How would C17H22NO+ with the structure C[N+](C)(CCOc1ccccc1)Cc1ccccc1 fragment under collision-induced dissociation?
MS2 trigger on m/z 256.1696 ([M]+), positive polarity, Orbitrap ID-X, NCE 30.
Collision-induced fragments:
91.0541;100,72.0806;50,164.1070;26,256.1694;10,71.0728;2
